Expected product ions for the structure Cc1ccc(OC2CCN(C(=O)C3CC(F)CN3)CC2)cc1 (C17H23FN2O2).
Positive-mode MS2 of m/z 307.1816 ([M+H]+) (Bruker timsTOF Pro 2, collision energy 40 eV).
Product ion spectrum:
strong (>30%): 88.056 [C4H7FN+]
medium (5-30%): 68.050 [C4H6N+] 84.082 [C5H10N+] 192.139 [C12H18NO+]
CCS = 180.2
